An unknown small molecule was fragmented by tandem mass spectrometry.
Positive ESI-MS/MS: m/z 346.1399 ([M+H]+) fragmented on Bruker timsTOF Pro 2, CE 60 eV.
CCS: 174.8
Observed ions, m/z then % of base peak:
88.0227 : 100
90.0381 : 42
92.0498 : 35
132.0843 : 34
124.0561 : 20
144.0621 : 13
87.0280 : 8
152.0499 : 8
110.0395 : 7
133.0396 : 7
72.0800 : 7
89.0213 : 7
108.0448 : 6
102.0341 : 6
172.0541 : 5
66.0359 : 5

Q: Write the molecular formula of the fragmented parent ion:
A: C15H22F2N3O2S+
Q: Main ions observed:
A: 144.0621 C7H8F2N+; 132.0843 C6H14NS+; 124.0561 C7H7FN+; 110.0395 C6H5FN+; 92.0498 C6H6N+; 90.0381 C3H8NS+; 88.0227 C3H6NS+; 87.0280 C4H7S+
Q: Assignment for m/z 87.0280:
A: C4H7S+
Q: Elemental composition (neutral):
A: C15H21F2N3O2S
Q: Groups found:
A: urea; thioether; pyridine
Q: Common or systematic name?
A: N-{[2-(2,2-difluoroethoxy)pyridin-3-yl]methyl}-7-methyl-1,4-thiazepane-4-carboxamide
Q: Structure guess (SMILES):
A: S1CCN(C(=O)NCc2cccnc2OCC(F)F)CCC1C
